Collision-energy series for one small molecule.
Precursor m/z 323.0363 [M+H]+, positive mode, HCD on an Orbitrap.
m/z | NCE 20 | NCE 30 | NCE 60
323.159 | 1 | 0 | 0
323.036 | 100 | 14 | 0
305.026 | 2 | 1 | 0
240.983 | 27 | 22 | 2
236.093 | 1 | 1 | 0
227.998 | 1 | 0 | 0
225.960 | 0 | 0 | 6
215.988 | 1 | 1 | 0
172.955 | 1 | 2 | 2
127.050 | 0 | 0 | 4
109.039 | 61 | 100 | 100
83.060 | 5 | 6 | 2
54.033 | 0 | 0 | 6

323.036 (C13H12ClN4O2S+) rules the low-energy spectrum, and 109.039 (C5H5N2O+) rules the high-energy one.
Interpreted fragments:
240.983 C9H6ClN2O2S+, 109.039 C5H5N2O+
What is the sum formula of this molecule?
C13H11ClN4O2S
SMILES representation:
COc1ccc(Cl)c2sc(NC(=O)c3ccnn3C)nc12
